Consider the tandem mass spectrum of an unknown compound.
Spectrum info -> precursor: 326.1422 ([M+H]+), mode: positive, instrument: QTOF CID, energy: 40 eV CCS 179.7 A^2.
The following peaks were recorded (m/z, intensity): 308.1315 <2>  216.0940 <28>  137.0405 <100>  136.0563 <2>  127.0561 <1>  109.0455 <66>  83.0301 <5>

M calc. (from [M+H]+): 326.1422 - 1.0073 = 325.1349 Da
Elemental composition C17H16FN5O (+3.2 ppm, RDBE 12), picked from 38 formulas within 10 ppm.
Peak-by-peak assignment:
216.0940 C12H11FN3+, loss of C5H6N2O
137.0405 C8H6FO+, loss of C9H11N5
109.0455 C7H6F+, loss of C10H11N5O; fluorobenzyl
Annotated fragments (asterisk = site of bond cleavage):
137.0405 *C(=O)c1cc(C)cc(F)c1
109.0455 *c1cc(C)cc(F)c1
Match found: C17H16FN5O / Cc1cc(F)cc(C(=O)Nc2cc(C)nn2-c2ccc(C)nn2)c1
